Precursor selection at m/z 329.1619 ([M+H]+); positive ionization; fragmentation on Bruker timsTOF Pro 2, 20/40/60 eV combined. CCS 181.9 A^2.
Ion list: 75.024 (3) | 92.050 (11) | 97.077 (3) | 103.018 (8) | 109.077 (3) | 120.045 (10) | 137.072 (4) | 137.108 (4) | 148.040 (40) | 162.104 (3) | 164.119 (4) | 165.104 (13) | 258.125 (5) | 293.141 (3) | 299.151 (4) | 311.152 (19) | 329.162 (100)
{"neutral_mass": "328.1535", "fragments": "311.152 C17H19N4O2+; 165.104 C9H13N2O+; 148.040 C8H6NO2+", "neutral_losses": "H2O (water) to 311.152", "formula": "C17H20N4O3", "groups": "amide, benzene ring, imidazole", "smiles": "CCn1ccnc1C1OCCC1NC(=O)c1cccc(C(N)=O)c1"}
